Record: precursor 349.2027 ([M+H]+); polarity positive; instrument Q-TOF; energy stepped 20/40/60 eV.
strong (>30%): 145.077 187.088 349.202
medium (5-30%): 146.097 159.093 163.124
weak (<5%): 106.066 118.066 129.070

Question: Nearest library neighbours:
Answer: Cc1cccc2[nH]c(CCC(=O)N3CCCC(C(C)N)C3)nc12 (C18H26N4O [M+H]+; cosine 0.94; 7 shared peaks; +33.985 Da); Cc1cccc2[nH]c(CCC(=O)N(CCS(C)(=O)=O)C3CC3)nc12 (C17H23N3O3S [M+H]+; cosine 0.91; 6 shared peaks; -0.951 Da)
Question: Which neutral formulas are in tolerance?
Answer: C21H24N4O (+1.2 ppm), C18H25FN4O2 (-2.1 ppm), C20H28O5 (+5.0 ppm), C21H29FOS (+8.9 ppm); 35 CHNOPSFCl formulas within 10 ppm
Question: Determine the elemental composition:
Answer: C21H24N4O
Question: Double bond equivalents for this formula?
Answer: 12
Question: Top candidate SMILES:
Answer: Cc1cccc2[nH]c(CCC(=O)N3CC(N)C(c4ccccc4)C3)nc12
